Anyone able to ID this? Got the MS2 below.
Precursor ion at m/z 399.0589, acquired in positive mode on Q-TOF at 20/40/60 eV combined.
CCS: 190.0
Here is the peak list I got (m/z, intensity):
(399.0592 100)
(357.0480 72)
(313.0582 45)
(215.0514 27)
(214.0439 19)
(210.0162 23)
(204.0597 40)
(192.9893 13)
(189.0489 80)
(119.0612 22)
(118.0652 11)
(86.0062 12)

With [M+H]+ as the ion type, we get M = 399.0589 - 1.0073 = 398.0516.
Within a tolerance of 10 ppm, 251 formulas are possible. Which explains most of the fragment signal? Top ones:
C18H12ClFN6S -0.1 ppm, 80%
C11H11F4N6O4P +0.2 ppm, 80%
C18H14N4O3S2 +2.2 ppm, 85%
Fragment-based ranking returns C18H14N4O3S2; error = +2.2 ppm, RDBE = 14.
Explaining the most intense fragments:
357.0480 C16H13N4O2S2+, loss of ketene (C2H2O)
313.0582 C15H13N4S2+, loss of C3H2O3
189.0489 C10H9N2S+, loss of C8H6N2O3S
118.0652 C8H8N+, loss of C10H7N3O3S2
86.0062 C3H4NS+, loss of C15H11N3O3S
Confirmed: CC(=O)N(c1ccccc1)c1nc(Cn2nc(-c3cccs3)oc2=O)cs1 (C18H14N4O3S2).
